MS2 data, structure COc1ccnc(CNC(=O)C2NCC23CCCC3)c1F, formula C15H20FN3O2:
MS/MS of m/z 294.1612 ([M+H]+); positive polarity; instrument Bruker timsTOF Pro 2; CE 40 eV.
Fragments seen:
tall [>30%]:
109.065; 110.097; 140.051; 157.078
medium [5-30%]:
77.039; 79.055; 81.070; 93.071; 95.086; 128.051
short [<5%]:
78.035; 91.055; 94.066; 106.029; 155.062; 158.061; 167.061; 249.140
